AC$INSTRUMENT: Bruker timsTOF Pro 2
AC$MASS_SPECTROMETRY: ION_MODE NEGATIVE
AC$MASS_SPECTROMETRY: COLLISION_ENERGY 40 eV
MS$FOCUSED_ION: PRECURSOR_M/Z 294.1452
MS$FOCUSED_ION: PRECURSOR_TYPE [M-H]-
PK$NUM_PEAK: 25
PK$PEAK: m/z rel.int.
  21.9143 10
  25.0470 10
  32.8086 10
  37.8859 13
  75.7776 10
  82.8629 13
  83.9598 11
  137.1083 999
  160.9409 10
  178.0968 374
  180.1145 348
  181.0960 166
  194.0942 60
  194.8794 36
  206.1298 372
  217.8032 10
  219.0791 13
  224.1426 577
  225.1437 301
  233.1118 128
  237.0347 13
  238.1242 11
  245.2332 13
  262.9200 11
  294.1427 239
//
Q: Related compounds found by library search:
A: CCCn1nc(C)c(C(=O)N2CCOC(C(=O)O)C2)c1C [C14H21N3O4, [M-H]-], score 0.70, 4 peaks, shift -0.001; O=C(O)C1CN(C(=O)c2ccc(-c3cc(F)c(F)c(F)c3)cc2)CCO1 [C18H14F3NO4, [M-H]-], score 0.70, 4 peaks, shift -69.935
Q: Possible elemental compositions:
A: C14H21N3O4 (-2.5 ppm), C14H27ClFNS (-4.1 ppm), C13H24F2NO2P (+4.1 ppm), C13H26ClNO4 (-8.7 ppm), C15H19F2N3O (+9.7 ppm); 20 CHNOPSFCl formulas within 10 ppm
Q: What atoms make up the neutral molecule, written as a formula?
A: C14H21N3O4
Q: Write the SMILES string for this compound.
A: CCn1cc(C(=O)N2CCOC(C(=O)O)C2)c(C(C)C)n1
